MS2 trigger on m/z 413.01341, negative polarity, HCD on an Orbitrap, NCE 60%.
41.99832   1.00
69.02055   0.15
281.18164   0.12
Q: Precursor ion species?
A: [M+Cl]-
Q: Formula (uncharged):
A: C14H15BrN6O2
Q: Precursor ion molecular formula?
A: C14H15BrClN6O2-
Q: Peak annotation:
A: 69.02055 CHN4-
Q: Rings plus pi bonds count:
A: 10
Q: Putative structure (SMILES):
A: CC(C)C(Oc1ccc(Br)cc1)c1noc(Cn2cnnn2)n1
